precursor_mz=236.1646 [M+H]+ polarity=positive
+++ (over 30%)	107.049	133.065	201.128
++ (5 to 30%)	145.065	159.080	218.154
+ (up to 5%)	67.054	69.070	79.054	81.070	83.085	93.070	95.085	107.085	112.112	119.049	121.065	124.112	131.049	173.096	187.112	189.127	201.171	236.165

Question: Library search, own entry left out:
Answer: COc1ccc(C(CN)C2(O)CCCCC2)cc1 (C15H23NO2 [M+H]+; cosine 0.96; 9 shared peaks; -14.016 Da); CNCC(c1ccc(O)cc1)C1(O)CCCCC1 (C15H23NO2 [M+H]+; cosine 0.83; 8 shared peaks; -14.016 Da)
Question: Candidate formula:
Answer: C14H21NO2
Question: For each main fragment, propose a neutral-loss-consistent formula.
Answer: 218.154 C14H20NO+, 201.128 C14H17O+, 159.080 C11H11O+, 133.065 C9H9O+, 107.049 C7H7O+
Question: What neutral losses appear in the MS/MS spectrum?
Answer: H2O (water) to 218.154
Question: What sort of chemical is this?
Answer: Organic oxygen compounds > Organooxygen compounds > Alcohols and polyols
Question: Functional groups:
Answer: phenol, alcohol, primary amine, benzene ring
Question: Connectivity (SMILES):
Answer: NCC(c1ccc(O)cc1)C1(O)CCCCC1
Question: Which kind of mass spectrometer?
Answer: Orbitrap ID-X
Question: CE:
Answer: 20% (normalized)
